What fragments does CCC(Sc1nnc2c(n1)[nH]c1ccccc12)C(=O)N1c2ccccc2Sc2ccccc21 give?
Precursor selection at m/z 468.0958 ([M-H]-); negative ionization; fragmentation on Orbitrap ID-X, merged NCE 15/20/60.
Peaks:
mz,intensity
101.0063,2
142.0407,52
166.0659,16
197.0300,6
198.0377,24
269.0493,100
